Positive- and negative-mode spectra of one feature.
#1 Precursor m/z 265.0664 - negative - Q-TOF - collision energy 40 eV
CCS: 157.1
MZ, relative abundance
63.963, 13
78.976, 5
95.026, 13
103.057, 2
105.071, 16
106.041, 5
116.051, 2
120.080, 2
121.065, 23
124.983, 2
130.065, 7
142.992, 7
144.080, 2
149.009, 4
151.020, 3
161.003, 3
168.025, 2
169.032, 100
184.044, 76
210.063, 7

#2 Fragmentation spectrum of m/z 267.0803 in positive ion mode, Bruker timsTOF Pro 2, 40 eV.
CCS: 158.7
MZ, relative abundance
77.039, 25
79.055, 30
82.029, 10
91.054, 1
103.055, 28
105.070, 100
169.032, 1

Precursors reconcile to 266.0737 from 265.0664 as [M-H]-; 266.0730 from 267.0803 as [M+H]+.
Identify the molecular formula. C12H14N2O3S. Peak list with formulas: from the [M+H]+ precursor, 105.070 C8H9+; 103.055 C8H7+; 82.029 C4H4NO+; 79.055 C6H7+; 77.039 C6H5+. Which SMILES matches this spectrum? CCc1ccccc1S(=O)(=O)NCc1cocn1. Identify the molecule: 2-ethyl-N-[(1,3-oxazol-4-yl)methyl]benzene-1-sulfonamide.
